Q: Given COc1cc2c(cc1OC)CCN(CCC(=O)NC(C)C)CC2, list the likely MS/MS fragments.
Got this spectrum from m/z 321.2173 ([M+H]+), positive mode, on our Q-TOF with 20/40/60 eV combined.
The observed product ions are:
     Ion m/z    INTENSITY   Annotation
--------------------------------------
    220.1338          100   C13H18NO2+
    321.2180           34  C18H29N2O3+
    160.0886           11     C11H12O+
    176.0827            9    C11H12O2+
    177.0904            8    C11H13O2+
    191.1057            8    C12H15O2+
    145.0651            6      C10H9O+
    189.1150            6    C12H15NO+
    205.1094            5   C12H15NO2+
    146.0725            5     C10H10O+
    204.1022            4   C12H14NO2+
    190.0872            4   C11H12NO2+
    174.0917            4    C11H12NO+
    161.0603            3     C10H9O2+
    159.0800            3     C11H11O+
    147.0790            3     C10H11O+
    117.0700            3        C9H9+
    121.0650            3       C8H9O+
    133.0648            3       C9H9O+
    129.0702            2       C10H9+
CCS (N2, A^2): 184.0
